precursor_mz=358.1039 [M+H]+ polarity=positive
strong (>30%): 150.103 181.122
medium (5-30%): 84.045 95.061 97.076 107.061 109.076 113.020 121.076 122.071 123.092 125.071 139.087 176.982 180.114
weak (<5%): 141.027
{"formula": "C15H17F2N3O3S", "rdbe": "8", "smiles": "CCn1cc(C2CN(S(=O)(=O)c3cc(F)ccc3F)CCO2)cn1", "instrument": "Bruker timsTOF Pro 2", "collision_energy": "40 eV", "ccs": "177.8"}
